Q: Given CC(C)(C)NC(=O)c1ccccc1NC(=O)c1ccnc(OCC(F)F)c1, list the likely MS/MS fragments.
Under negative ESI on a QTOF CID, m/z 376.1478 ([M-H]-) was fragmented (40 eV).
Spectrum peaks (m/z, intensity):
large, > 30 %: 161.0360, 376.1474
medium, 5–30 %: 93.0222, 118.0298, 138.0363, 158.0425, 217.0982, 310.1190, 336.1345
small, ≤ 5 %: 90.0352, 236.0822, 296.1124
Collision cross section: 190.1
